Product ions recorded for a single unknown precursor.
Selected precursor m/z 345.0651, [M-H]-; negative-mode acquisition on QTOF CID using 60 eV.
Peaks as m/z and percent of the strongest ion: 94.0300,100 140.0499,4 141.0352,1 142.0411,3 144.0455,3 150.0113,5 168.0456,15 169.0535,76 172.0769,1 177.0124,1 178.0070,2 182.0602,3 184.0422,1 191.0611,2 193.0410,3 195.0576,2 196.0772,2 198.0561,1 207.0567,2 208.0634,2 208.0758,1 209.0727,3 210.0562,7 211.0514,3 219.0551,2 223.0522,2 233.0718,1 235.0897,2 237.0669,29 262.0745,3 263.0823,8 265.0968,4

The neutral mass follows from [M-H]- as 345.0651 + 1.0073 = 346.0724 Da.
We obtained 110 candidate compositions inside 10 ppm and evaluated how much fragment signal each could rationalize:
C17H15ClN2O4 +1.0 ppm, 100%
C10H15ClN8O2S -1.0 ppm, 100%
C16H15N2O5P +1.5 ppm, 100%
C15H14N4O4S -3.5 ppm, 96%
Both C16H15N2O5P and C17H15ClN2O4 rationalize the MS/MS pattern to the same extent, and the correct formula is C17H15ClN2O4 (+1.0 ppm, RDBE 11).
So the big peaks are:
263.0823 C16H11N2O2-, loss of CH3ClO2
237.0669 C14H9N2O2-, loss of C3H5ClO2
210.0562 C13H8NO2-, loss of C4H6ClNO2
168.0456 C11H6NO-, loss of C6H8ClNO3
94.0300 C5H4NO-, loss of C12H10ClNO3
Bond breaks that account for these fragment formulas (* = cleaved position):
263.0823 *c1cc(C(=O)N2CCCC2*)ccc1Oc1ccncc1
168.0456 *c1ccc(Oc2ccncc2)c(*)c1
94.0300 *Oc1ccncc1
Conclusion: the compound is Clc1cc(C(=O)N2CCCC2C(=O)O)ccc1Oc1ccncc1, formula C17H15ClN2O4.
